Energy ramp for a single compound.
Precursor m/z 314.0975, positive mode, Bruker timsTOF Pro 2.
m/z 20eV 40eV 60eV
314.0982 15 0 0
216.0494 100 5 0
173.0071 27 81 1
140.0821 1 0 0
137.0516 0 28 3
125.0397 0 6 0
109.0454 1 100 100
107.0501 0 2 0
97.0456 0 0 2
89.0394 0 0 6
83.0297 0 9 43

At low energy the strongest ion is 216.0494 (C9H11FNO2S+), but at high energy 109.0454 (C7H6F+) outgrows it.
Question: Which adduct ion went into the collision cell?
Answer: [M+H]+
Question: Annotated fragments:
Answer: 216.0494 C9H11FNO2S+; 173.0071 C7H6FO2S+; 109.0454 C7H6F+
Question: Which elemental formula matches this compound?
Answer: C13H16FN3O3S
Question: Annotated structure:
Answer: CCc1noc(CN(C)S(=O)(=O)c2cc(C)ccc2F)n1
